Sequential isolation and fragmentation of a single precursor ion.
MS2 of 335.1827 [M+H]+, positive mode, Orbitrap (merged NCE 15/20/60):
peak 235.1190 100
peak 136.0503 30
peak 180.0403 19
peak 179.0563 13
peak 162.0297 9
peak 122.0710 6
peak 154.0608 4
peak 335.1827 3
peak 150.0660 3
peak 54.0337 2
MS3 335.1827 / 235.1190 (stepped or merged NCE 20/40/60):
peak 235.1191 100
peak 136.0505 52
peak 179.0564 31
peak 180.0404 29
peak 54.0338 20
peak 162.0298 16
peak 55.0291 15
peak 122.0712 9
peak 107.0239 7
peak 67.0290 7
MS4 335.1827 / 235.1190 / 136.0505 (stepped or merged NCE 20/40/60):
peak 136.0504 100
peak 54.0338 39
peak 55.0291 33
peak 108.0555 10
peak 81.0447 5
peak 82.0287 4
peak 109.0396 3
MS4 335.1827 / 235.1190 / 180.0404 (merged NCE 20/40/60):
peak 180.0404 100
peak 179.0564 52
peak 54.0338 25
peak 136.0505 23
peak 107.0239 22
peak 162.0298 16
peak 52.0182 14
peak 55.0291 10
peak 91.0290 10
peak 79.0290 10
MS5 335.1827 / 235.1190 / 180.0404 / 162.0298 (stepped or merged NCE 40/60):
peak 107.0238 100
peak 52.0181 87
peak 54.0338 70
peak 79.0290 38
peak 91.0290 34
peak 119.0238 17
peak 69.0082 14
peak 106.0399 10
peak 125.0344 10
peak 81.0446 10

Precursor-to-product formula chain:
C15H23N6O3+, minus C4H8N2O gives C11H15N4O2+
Q: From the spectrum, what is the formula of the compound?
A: C15H22N6O3
Q: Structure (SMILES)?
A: CCCCn1c(=O)[nH]c(=O)c2c1nc(CN1CCNC(=O)C1)n2C
